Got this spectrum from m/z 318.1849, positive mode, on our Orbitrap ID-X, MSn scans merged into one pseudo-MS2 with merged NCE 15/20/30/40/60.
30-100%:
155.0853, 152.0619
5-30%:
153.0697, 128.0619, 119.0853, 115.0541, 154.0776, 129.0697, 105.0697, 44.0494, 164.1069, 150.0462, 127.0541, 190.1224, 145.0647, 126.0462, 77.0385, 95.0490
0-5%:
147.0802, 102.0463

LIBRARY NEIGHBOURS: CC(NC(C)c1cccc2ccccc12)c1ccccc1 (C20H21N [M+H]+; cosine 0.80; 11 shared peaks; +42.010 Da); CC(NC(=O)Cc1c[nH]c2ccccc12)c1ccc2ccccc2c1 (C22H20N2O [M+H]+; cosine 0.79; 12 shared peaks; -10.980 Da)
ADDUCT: [M+H]+
FORMULA: C22H23NO
PRECURSOR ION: C22H24NO+
GROUPS: amide, benzene ring
SMILES: Cc1cccc(CCC(=O)NC(C)c2cccc3ccccc23)c1
